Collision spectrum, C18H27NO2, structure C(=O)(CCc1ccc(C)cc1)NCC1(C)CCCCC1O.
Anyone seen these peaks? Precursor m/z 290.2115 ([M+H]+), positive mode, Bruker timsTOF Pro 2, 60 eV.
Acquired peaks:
67.0547=91
77.0391=130
79.0545=177
81.0701=46
91.0545=151
103.0547=131
105.0705=999
109.1014=36
117.0704=114
119.0863=256
147.0812=26
Ion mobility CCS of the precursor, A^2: 169.3
